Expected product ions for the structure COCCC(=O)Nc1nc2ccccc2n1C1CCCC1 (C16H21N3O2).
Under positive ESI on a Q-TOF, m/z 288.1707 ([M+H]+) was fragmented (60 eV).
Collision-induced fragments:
+++ over 30%: 134.0720 [C7H8N3+]. ++ 5 to 30%: 92.0499, 93.0575, 132.0561 [C7H6N3+], 146.0720 [C8H8N3+], 160.0515 [C8H6N3O+]. + up to 5%: 107.0610, 117.0452 [C7H5N2+], 118.0532 [C7H6N2+], 119.0611 [C7H7N2+], 133.0638.
CCS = 164.6
